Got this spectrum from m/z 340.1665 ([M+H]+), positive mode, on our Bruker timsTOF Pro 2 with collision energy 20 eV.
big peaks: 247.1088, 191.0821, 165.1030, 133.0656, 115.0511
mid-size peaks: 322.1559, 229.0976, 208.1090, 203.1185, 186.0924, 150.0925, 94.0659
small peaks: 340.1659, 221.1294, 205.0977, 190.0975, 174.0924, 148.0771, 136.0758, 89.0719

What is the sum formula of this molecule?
C19H21N3O3
Any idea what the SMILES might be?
O=C(CCNC(=O)NC1c2ccccc2CC1O)Nc1ccccc1
Compound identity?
3-({[(1R,2S)-2-hydroxy-2,3-dihydro-1H-inden-1-yl]carbamoyl}amino)-N-phenylpropanamide
